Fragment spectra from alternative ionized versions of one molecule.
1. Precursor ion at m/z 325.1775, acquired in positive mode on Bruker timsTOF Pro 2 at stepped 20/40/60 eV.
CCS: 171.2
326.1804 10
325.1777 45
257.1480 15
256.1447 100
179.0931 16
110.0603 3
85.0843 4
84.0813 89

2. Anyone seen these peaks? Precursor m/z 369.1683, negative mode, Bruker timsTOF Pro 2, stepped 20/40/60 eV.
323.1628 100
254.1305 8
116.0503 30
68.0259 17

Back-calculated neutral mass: 324.1702 from 325.1775 as [M+H]+; 324.1701 from 369.1683 as [M+HCOO]-.
FORMULA: C17H20N6O
FRAGMENTS: from the [M+H]+ precursor, 256.1447 C15H18N3O+, 179.0931 C8H11N4O+, 84.0813 C5H10N+
SMILES: N#Cc1cccc(CCNC(=O)N2CCCC(n3cncn3)C2)c1
